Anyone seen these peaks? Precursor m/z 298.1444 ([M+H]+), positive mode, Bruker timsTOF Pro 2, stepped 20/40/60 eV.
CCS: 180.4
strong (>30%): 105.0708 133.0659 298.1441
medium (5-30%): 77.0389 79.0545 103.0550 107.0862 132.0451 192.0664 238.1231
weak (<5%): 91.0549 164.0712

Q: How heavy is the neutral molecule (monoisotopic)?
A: 297.1365
Q: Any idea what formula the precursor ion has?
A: C18H20NO3+
Q: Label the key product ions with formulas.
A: 238.1231 C16H16NO+; 133.0659 C9H9O+; 105.0708 C8H9+; 79.0545 C6H7+; 77.0389 C6H5+
Q: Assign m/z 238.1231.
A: C16H16NO+
Q: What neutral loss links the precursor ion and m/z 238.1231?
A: C2H4O2
Q: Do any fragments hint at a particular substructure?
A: 91.0549 = benzyl/tropylium; 77.0389 = phenyl
Q: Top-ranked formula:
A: C18H19NO3
Q: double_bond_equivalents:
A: 10
Q: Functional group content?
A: ester, amide, methoxy, benzene ring
Q: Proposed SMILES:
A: COC(=O)Cc1ccc(NC(=O)c2cc(C)cc(C)c2)cc1
